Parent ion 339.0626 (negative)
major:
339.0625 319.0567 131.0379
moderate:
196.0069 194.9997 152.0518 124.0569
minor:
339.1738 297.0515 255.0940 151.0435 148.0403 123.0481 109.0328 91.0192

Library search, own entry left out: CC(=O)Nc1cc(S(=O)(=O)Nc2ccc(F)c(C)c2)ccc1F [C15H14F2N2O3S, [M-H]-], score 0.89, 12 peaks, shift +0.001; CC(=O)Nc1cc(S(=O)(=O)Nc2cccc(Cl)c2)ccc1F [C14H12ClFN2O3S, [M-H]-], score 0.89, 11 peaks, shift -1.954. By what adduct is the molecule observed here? [M-H]-. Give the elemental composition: C15H14F2N2O3S. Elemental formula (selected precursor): C15H13F2N2O3S-. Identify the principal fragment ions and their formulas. 319.0567 C15H12FN2O3S-; 196.0069 C8H6NO3S-; 152.0518 C8H7FNO-; 131.0379 C8H5NO-; 124.0569 C7H7FN-. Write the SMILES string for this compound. CC(=O)Nc1cc(S(=O)(=O)Nc2cc(F)ccc2C)ccc1F. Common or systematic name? N-{2-fluoro-5-[(5-fluoro-2-methylphenyl)sulfamoyl]phenyl}acetamide. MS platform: Bruker timsTOF Pro 2. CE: stepped 20/40/60 eV. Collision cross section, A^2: 170.4.
